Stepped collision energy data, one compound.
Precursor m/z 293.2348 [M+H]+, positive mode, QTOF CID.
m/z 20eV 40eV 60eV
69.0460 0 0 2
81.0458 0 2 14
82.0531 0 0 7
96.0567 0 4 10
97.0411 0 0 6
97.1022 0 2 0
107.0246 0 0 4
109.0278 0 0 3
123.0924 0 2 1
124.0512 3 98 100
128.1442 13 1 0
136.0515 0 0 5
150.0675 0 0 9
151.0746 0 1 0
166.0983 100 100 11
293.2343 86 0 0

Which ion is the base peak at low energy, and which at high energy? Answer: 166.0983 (C8H12N3O+) and 124.0512 (C5H6N3O+), respectively.
FORMULA	C16H28N4O
SMILES	CC(C)c1nn(C)cc1NC(=O)N(C)CC1CCCCC1
